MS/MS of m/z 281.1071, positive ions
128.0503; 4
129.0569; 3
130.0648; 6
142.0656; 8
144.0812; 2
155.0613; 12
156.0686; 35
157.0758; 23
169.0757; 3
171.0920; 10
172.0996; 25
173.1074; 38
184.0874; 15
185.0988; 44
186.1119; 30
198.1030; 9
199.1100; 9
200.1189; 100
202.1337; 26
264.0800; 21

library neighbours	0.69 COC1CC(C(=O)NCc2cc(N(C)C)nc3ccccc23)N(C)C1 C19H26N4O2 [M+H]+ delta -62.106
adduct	[M+H]+
candidate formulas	C13H22Cl2O2 (+0.5 ppm), C6H15F3N4O5 (+1.3 ppm), C12H16N4O2S (+1.5 ppm), C11H18ClFN2O3 (+2.9 ppm), C11H20O6S (+6.3 ppm); 28 CHNOPSFCl formulas within 10 ppm
formula	C12H16N4O2S
fragments	200.1189 C12H14N3+; 173.1074 C11H13N2+; 156.0686 C10H8N2+
smiles	CN(C)c1cc(CNS(N)(=O)=O)c2ccccc2n1
instrument	Bruker timsTOF Pro 2
collision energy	40 eV
ccs	161.8
